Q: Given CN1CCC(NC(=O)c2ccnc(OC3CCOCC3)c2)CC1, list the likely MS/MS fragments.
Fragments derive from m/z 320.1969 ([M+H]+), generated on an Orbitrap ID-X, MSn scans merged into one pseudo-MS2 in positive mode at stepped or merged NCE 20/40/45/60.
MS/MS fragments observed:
42.0338 (56, C2H4N+), 44.0495 (38, C2H6N+), 55.0542 (188, C4H7+), 70.0650 (140, C4H8N+), 78.0337 (30, C5H4N+), 94.0286 (37, C5H4NO+), 96.0806 (45, C6H10N+), 98.0962 (723, C6H12N+), 122.0235 (98, C6H4NO2+), 173.1074 (159, C11H13N2+), 177.0658 (33, C9H9N2O2+), 205.0972 (81, C11H13N2O2+), 226.1341 (43, C14H16N3+), 236.1394 (237, C12H18N3O2+), 289.1548 (62, C16H21N2O3+), 320.1963 (999, C17H26N3O3+)
